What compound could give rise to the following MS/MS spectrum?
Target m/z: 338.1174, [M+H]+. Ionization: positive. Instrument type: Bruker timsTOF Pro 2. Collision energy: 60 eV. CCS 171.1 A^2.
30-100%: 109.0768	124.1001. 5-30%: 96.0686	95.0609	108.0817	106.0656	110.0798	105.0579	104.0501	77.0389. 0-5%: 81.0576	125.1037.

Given [M+H]+, one obtains M = 338.1174 - 1.0073 = 337.1101 Da.
Mass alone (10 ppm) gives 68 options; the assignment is C15H19N3O4S, error +1.5 ppm, RDBE 8.
Proposed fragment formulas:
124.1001 C7H12N2+, loss of C8H8NO4S
109.0768 C6H9N2+, loss of C9H11NO4S
108.0817 C7H10N+, loss of C8H10N2O4S
96.0686 C5H8N2+, loss of C10H12NO4S
95.0609 C5H7N2+, loss of C10H13NO4S
Substructures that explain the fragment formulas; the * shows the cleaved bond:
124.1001 *c1c(C)nn(CC)c1C
108.0817 *Nc1cccc(*)c1C
96.0686 *c1c(C)nn(*)c1C
95.0609 *c1c(C)nn(*)c1C
Formula C15H19N3O4S - structure CCn1nc(C)c(S(=O)(=O)Nc2cccc(C(=O)O)c2C)c1C.
